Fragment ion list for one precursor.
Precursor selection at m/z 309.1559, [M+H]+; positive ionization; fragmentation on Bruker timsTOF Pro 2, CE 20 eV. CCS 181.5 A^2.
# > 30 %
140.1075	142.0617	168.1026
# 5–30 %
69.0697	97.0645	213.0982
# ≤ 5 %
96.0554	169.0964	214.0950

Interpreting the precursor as [M+H]+ gives M = 309.1559 - 1.0073, i.e. 308.1486 Da.
Filtering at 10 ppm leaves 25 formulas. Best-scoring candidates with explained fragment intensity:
C14H20N4O4 +0.5 ppm, 100%
C9H21ClN8O2 +3.3 ppm, 100%
C12H25N2O5P -4.8 ppm, 100%
C12H17FN8O -7.5 ppm, 100%
C10H16N10O2 +9.3 ppm, 100%
On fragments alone C14H20N4O4 and C10H16N10O2 are a draw. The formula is C14H20N4O4 (+0.5 ppm, RDBE 7).
Identify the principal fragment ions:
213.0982 C8H13N4O3+, loss of C6H8O
168.1026 C9H14NO2+, loss of C5H7N3O2
142.0617 C5H8N3O2+, loss of C9H13NO2
140.1075 C8H14NO+, loss of C6H7N3O3
97.0645 C6H9O+, loss of C8H12N4O3
96.0554 C4H6N3+, loss of C10H15NO4
69.0697 C5H9+, loss of C9H12N4O4
Substructure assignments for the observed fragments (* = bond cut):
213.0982 *NC(C)C(=O)Nc1cnn(CC(=O)O)c1
168.1026 *C(=O)C(C)NC(=O)C1CCCC1
142.0617 *Nc1cnn(CC(=O)O)c1
140.1075 *C(C)NC(=O)C1CCCC1
The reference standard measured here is 2-{4-[2-(cyclopentylformamido)propanamido]-1H-pyrazol-1-yl}acetic acid, C14H20N4O4, CC(NC(=O)C1CCCC1)C(=O)Nc1cnn(CC(=O)O)c1.
